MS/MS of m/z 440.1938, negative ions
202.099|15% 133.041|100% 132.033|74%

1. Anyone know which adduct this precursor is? [M+HCOO]-
2. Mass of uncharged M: 395.1957
3. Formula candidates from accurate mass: C21H25N5O3 (-0.4 ppm), C18H32ClF2N3S (-4.4 ppm), C22H23F2N5 (+8.7 ppm); 65 CHNOPSFCl formulas within 10 ppm
4. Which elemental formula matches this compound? C21H25N5O3
5. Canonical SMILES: CCCOc1ccc(CNC(=O)N2CCN(c3nc4ccccc4o3)CC2)cn1
6. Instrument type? Bruker timsTOF Pro 2
7. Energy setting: 60 eV
8. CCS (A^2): 221.4
